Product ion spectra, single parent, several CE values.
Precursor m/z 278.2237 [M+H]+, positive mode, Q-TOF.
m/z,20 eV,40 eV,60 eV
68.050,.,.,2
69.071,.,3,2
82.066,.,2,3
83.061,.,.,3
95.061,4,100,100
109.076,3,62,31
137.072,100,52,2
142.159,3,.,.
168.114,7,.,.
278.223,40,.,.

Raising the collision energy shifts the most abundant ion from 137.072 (C7H9N2O+) to 95.061 (C5H7N2+).
{"formula": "C16H27N3O", "smiles": "C1CCCCC1C(C)N(C)C(=O)CCc1ccn(C)n1"}
